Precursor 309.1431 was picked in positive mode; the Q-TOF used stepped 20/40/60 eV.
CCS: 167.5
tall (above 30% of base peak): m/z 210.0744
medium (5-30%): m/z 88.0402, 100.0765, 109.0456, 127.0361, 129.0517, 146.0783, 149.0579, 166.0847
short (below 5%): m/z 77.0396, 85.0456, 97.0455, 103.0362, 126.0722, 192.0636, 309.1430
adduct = [M+H]+
formula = C13H19F3N2O3
smiles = O=C(NC1C2COCC21)N1CCCC(O)(C(F)(F)F)CC1
